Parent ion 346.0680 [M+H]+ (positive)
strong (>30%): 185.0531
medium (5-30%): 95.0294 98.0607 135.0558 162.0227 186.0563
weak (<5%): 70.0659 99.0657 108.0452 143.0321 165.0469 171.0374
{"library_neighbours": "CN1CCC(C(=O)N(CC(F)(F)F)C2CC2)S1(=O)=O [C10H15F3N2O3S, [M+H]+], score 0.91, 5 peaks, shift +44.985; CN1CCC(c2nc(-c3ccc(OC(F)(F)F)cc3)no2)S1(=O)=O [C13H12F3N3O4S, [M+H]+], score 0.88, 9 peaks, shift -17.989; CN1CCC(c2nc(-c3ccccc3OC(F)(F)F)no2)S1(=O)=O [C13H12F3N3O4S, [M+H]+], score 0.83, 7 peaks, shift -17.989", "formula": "C13H13F2N3O4S", "fragments": "185.0531 C8H7F2N2O+, 135.0558 C7H7N2O+, 95.0294 C6H4F+", "smiles": "CN1CCC(c2nc(-c3ccc(OC(F)F)cc3)no2)S1(=O)=O", "instrument": "Bruker timsTOF Pro 2", "collision_energy": "40 eV", "ccs": "174.1"}
